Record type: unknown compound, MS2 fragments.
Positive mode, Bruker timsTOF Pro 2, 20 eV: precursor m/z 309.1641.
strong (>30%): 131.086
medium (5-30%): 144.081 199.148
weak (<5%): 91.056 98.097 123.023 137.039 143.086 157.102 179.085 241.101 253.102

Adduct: [M+H]+. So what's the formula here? C16H24N2O2S. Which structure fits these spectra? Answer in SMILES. CC(C1CC1)N(C)S(=O)(=O)NC1CCc2ccccc2C1.
